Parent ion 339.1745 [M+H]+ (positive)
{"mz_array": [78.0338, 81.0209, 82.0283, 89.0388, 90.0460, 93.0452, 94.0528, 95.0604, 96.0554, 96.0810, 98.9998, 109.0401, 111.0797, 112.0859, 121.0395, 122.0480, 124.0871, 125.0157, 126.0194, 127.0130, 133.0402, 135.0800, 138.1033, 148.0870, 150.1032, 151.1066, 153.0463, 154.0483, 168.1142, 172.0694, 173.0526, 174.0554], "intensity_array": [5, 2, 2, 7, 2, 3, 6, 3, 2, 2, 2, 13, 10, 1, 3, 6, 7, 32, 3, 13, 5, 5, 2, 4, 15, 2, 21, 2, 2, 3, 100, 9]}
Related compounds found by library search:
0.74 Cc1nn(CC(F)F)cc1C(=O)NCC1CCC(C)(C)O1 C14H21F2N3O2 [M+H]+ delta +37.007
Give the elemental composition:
C15H20F2N6O
Assigned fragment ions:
173.0526 C7H7F2N2O+, 153.0463 C7H6FN2O+, 109.0401 C5H5N2O+
RDBE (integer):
8
Deduced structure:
CCc1nc2n(n1)CC(NC(=O)c1cn(CC(F)F)nc1C)CC2
Which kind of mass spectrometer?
Bruker timsTOF Pro 2
Energy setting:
60 eV
Collision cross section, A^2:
183.9
